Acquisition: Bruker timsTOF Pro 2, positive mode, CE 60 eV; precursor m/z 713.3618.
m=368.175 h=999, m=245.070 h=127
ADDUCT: [2M+Na]+
FORMULA: C19H24FN3O2
